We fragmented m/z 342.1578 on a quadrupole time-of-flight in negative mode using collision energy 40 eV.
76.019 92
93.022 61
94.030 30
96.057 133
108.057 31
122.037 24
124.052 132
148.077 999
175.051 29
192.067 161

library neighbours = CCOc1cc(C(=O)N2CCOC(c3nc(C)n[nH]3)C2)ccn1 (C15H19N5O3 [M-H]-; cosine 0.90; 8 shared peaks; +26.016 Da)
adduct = [M-H]-
neutral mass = 343.1644
candidate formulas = C16H29Cl2F2N (+1.6 ppm), C17H21N5O3 (+1.9 ppm), C13H25F3N3O2P (+4.2 ppm), C11H22N9O2P (+4.9 ppm), C17H24ClF2N3 (+7.0 ppm); 42 CHNOPSFCl formulas within 10 ppm
formula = C17H21N5O3
fragments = 192.067 C10H10NO3-, 148.077 C9H10NO-, 124.052 C5H6N3O-, 96.057 C4H6N3-, 76.019 C5H2N-
rdbe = 10
groups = amide, pyridine, morpholine
smiles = c1cc(C(=O)N2CCOC(c3nc(C)n[nH]3)C2)cnc1OCC1CC1
